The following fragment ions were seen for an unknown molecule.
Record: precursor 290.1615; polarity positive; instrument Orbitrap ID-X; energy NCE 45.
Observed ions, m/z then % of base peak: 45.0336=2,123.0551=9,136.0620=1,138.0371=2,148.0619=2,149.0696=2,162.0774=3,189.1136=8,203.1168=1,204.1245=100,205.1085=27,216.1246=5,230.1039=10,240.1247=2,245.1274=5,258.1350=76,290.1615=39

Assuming [M+H]+, what neutral mass results? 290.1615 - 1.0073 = 289.1542 Da.
Filtering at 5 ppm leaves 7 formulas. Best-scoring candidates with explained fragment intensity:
C14H19N5O2 +1.2 ppm, 98%
C11H20FN5O3 -2.7 ppm, 6%
C14H27NOS2 +2.8 ppm, 47%
C11H23ClF3N3 +3.3 ppm, 6%
C9H20ClN9 +4.2 ppm, 16%
m/z 204.1245 cannot arise from C14H27NOS2, but from C14H19N5O2 it is readily C10H14N5+.
Record: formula C14H19N5O2; mass accuracy +1.2 ppm; RDBE 8; chosen by fragment support.
Observed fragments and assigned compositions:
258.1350 C13H16N5O+, loss of methanol (CH4O)
230.1039 C11H12N5O+, loss of C3H8O
216.1246 C11H14N5+, loss of C3H6O2
205.1085 C10H13N4O+, loss of C4H7NO
204.1245 C10H14N5+, loss of C4H6O2
189.1136 C10H13N4+, loss of C4H7NO2
Annotation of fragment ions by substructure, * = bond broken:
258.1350 *CCc1nc(-c2cnc(C3CCCC3)nc2N)no1
230.1039 *c1nc(-c2cnc(C3CCCC3)nc2N)no1
Our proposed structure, COCCc1nc(-c2cnc(C3CCCC3)nc2N)no1, matches the formula C14H19N5O2.
